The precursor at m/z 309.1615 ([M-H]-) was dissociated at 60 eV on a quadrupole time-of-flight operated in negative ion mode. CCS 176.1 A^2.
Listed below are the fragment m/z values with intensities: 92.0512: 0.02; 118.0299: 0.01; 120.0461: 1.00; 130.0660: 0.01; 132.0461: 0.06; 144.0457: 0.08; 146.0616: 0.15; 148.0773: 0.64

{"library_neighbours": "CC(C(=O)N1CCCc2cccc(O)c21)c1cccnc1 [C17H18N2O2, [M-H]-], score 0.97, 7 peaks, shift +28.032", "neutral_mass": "310.1681", "formula": "C19H22N2O2", "rdbe": "10", "smiles": "Cc1cccc(C)c1NCC(=O)N1CCCc2cccc(O)c21"}
